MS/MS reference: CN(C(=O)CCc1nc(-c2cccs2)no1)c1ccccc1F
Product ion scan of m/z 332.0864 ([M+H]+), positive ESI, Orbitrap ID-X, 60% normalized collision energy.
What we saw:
55.0178 : 38 [C3H3O+]; 95.0491 : 6; 100.0215 : 9; 103.0541 : 10; 111.0478 : 11; 123.0604 : 16; 124.0556 : 88 [C7H7FN+]; 126.0713 : 34 [C7H9FN+]; 136.0216 : 21; 152.0506 : 100 [C8H7FNO+]; 152.0870 : 9 [C9H11FN+]; 180.0820 : 13 [C10H11FNO+]
